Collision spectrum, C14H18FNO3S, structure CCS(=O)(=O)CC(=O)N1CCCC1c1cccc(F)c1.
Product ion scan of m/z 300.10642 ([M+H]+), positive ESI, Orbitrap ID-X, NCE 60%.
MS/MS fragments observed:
DOMINANT (> 30 %) | 109.04448 [C7H6F+]
INTERMEDIATE (5–30 %) | 149.07582 [C10H10F+], 134.05235 [C9H7F+], 129.06957 [C10H9+], 147.06020 [C10H8F+]
MINOR (≤ 5 %) | 128.06169 [C10H8+], 121.04451 [C8H6F+], 133.04457 [C9H6F+]
